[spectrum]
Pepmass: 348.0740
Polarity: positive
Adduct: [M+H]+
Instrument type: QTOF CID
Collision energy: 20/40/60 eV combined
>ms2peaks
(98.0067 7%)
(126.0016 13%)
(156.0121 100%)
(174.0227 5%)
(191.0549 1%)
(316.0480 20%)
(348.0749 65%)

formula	C12H12F3N5O2S
smiles	C(=O)(c1csc(COC)n1)N1CCn2c(nnc2C(F)(F)F)C1
